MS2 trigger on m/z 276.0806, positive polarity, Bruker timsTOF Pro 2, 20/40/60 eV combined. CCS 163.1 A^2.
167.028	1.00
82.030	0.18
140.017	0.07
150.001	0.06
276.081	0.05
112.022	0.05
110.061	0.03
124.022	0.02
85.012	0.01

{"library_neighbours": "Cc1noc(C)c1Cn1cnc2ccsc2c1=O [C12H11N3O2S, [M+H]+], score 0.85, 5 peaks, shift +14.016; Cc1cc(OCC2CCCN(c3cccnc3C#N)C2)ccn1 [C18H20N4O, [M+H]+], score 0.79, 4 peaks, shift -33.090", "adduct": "[M+H]+", "candidate_formulas": "C13H13N3O2S (+1.7 ppm), C11H15FNO4P (+3.8 ppm), C12H18ClNO2S (-4.9 ppm), C14H14NO3P (+8.0 ppm); 35 CHNOPSFCl formulas within 10 ppm", "formula": "C13H13N3O2S", "fragments": "167.028 C7H7N2OS+, 150.001 C7H4NOS+, 82.030 C4H4NO+", "groups": "thiophene, pyrimidine", "smiles": "CCc1nocc1Cn1cnc2c(C)csc2c1=O"}
